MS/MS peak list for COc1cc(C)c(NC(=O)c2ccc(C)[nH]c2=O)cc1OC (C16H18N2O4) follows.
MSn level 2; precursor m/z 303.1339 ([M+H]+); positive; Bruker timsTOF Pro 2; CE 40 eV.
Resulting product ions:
- 136.040  100 "C7H6NO2+"
- 108.045  16 "C6H6NO+"
- 239.082  12 "C14H11N2O2+"
- 227.082  7 "C13H11N2O2+"
- 80.050  6 "C5H6N+"
- 254.105  5 "C15H14N2O2+"
- 211.087  5 "C13H11N2O+"
Collision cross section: 173.4
